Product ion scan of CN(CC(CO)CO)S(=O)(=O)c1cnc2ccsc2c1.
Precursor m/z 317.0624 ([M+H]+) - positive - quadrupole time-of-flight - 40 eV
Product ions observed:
- intense: 134.0067
- moderate: 136.0224, 152.0171, 197.9690
- faint: 124.0223, 215.9790, 229.0111
Collision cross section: 167.3
